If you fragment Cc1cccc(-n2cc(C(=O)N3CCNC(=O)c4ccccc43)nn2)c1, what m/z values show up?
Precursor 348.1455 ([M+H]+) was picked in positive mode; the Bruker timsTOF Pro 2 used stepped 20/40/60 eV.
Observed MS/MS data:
BIG PEAKS (over 30%): 91.0552 118.0659 132.0811 203.0822 277.1273 320.1397 348.1467
MID-SIZE PEAKS (5 to 30%): 117.0582 130.0660 146.0616 158.0608 233.1084
